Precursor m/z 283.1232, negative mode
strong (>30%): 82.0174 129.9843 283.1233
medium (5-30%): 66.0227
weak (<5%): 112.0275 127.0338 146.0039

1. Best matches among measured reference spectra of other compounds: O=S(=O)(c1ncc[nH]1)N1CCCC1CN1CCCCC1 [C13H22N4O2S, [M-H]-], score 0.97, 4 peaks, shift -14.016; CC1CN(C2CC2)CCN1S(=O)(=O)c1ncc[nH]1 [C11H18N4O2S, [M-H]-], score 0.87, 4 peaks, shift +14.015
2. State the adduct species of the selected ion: [M-H]-
3. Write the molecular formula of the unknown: C12H20N4O2S
4. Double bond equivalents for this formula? 5
5. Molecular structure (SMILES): O=S(=O)(c1ncc[nH]1)N1CCCC1CN1CCCC1
6. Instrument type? Bruker timsTOF Pro 2
7. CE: 40 eV
8. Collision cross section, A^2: 166.2
